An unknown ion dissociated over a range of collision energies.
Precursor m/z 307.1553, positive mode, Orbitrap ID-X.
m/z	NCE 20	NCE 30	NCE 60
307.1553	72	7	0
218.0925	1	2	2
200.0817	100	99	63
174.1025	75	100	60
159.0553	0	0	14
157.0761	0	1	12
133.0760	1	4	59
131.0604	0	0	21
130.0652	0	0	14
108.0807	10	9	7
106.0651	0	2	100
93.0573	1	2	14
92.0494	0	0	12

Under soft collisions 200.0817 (C11H10N3O+) leads; under hard collisions 106.0651 (C7H8N+) leads.
adduct: [M+H]+
fragments: 200.0817 C11H10N3O+; 174.1025 C10H12N3+; 157.0761 C10H9N2+; 133.0760 C8H9N2+; 131.0604 C8H7N2+; 106.0651 C7H8N+; 93.0573 C6H7N+; 92.0494 C6H6N+
formula: C18H18N4O
smiles: Cc1ccc(NC(=O)Nc2cc(C)nn2-c2ccccc2)cc1
name: N-(4-methylphenyl)-N'-(3-methyl-1-phenyl-1H-pyrazol-5-yl)urea
